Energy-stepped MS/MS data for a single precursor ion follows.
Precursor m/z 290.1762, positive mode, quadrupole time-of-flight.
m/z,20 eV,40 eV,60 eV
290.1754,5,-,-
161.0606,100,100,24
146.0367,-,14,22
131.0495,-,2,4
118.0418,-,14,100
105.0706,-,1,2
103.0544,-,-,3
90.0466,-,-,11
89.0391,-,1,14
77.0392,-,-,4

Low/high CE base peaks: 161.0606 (C10H9O2+) / 118.0418 (C8H6O+).
{"adduct": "[M+H]+", "formula": "C17H23NO3", "smiles": "CCOC1CCN(Cc2cc3cc(OC)ccc3o2)CC1"}
